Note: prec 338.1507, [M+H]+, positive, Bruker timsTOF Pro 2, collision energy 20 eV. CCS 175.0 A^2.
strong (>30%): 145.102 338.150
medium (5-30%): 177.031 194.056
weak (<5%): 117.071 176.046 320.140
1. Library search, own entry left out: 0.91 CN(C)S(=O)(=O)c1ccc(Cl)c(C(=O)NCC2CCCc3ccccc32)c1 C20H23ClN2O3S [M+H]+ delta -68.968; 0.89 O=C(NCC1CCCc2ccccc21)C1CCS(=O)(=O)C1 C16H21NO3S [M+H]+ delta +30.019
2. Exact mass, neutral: 337.1426
3. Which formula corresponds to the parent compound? C19H19N3O3
4. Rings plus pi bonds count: 12
5. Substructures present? amide; benzene ring; furan; pyrimidine
6. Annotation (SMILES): Cc1oc2nc[nH]c(=O)c2c1C(=O)NCC1CCCc2ccccc21
